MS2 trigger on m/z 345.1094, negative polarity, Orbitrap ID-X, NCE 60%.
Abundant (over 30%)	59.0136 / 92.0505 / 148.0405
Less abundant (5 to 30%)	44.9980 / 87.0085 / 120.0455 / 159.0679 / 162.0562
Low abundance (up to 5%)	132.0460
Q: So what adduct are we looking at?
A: [M+HCOO]-
Q: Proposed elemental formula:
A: C16H16N2O4
Q: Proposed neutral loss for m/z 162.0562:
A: C8H9NO4
Q: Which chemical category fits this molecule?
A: Benzene and substituted derivatives
Q: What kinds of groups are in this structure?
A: amide; alcohol; benzene ring
Q: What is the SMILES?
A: O=C(Nc1ccccc1)C(O)C(O)C(=O)Nc1ccccc1
Q: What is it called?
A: 2,3-dihydroxy-N,N'-diphenylbutanediamide
